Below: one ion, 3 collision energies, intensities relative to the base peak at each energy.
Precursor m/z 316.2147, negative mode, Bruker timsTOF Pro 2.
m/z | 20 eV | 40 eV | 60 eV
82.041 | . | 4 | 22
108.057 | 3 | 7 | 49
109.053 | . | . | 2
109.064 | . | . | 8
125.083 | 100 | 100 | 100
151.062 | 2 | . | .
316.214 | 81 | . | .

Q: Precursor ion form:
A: [M-H]-
Q: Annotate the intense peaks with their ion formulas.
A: 125.083 C5H9N4-, 108.057 C5H6N3-, 82.041 C3H4N3-
Q: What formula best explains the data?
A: C17H27N5O
Q: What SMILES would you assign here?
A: C1C2CC3CC1C(CNC(=O)NC(C)c1nnc(C)[nH]1)C(C2)C3
